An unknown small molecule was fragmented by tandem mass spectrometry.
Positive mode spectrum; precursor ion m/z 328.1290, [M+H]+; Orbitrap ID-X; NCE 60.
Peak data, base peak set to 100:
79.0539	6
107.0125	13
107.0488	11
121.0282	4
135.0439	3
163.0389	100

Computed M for [M+H]+: 328.1290 - 1.0073 = 327.1217
With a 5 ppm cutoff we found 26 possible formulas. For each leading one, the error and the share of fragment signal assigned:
C17H17N3O4 -0.6 ppm, 100%
C12H18ClN7O2 +2.1 ppm, 100%
C11H18N7O3P +2.6 ppm, 100%
C10H17N9O2S -2.7 ppm, 100%
Candidate C17H17N3O4 preferred (-0.6 ppm, RDBE 11); candidates such as C12H18ClN7O2 achieve the same coverage only with more heteroatom kinds.
Interpreting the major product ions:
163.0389 C9H7O3+, loss of C8H11N3O
135.0439 C8H7O2+, loss of C9H11N3O2
121.0282 C7H5O2+, loss of C10H13N3O2
107.0488 C7H7O+, loss of C10H11N3O3
107.0125 C6H3O2+, loss of C11H15N3O2
79.0539 C6H7+, loss of C11H11N3O4
Fragment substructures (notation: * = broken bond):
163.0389 *C(=O)c1cccc2c1OCCO2
135.0439 *c1cccc2c1OCCO2
Structure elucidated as c1ccc2c(c1C(=O)N1CCC(Oc3cnccn3)C1)OCCO2; its formula is C17H17N3O4.
Note: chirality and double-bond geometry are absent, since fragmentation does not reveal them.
